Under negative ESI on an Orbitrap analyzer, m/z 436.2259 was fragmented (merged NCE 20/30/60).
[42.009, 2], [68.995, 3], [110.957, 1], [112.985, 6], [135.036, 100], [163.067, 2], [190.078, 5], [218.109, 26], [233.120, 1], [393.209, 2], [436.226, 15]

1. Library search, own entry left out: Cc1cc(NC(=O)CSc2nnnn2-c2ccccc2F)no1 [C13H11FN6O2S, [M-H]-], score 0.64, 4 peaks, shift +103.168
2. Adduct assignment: [M-H]-
3. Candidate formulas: C24H36ClNO4 (-0.3 ppm), C23H28FN7O (-1.7 ppm), C21H37ClFNO5 (-2.9 ppm); 47 CHNOPSFCl formulas within 5 ppm
4. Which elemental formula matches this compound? C23H28FN7O
5. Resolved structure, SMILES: CC(C)(C)c1ccc(NC(=O)N2CCN(Cc3nnnn3-c3ccc(F)cc3)CC2)cc1
